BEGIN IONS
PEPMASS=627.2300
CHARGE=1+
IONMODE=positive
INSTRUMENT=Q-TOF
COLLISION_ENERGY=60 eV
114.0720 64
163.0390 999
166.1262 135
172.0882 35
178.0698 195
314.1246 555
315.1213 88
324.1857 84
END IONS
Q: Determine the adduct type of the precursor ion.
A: [2M+H]+
Q: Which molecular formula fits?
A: C15H17F2NO4
Q: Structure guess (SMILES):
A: O=C(c1ccc2c(c1)OCCO2)N1CCC(O)(C(F)F)CC1
